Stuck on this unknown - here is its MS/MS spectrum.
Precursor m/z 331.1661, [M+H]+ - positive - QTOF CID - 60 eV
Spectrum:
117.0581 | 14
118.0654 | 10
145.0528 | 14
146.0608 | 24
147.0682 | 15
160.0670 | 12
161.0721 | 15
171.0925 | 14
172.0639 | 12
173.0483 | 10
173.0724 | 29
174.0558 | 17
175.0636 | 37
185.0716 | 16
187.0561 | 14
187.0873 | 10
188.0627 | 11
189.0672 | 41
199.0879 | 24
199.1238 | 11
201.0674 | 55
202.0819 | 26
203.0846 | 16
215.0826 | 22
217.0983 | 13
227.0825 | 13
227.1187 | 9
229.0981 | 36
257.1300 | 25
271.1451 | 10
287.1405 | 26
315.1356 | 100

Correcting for [M+H]+, the parent compound comes out at 331.1661 - 1.0073 = 330.1588 Da.
Candidates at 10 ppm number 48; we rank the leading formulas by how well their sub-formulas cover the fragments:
C18H22N2O4 +2.6 ppm, 89%
C9H24FN6O4P +2.3 ppm, 76%
C11H22N8O2S +0.5 ppm, 74%
C11H19FN8O3 +7.3 ppm, 69%
Taking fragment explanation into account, C18H22N2O4 ranks highest (+2.6 ppm; RDBE 9).
Formulas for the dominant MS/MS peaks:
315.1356 C17H19N2O4+, loss of CH4
229.0981 C13H13N2O2+, loss of C5H10O2
201.0674 C11H9N2O2+, loss of C7H14O2
189.0672 C10H9N2O2+, loss of C8H14O2
175.0636 C10H9NO2+, loss of C8H14NO2
Hit: 2-[1-(6,7-dimethoxyquinolin-4-yl)piperidin-3-yl]acetic acid, C18H22N2O4, COc1cc2nccc(N3CCCC(CC(=O)O)C3)c2cc1OC
